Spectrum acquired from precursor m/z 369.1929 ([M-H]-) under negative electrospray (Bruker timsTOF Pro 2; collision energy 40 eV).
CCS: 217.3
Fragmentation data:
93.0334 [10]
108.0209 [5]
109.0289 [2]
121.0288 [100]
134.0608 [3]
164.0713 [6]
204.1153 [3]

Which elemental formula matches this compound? C20H26N4O3. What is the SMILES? Cn1cc(NC(=O)N2CCOc3cc(O)ccc3C2)c(C2CCCCC2)n1.
